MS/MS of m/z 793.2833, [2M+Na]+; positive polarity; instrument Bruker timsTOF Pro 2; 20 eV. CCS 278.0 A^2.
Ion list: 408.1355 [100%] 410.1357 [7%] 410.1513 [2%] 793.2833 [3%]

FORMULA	C20H23N3O3S
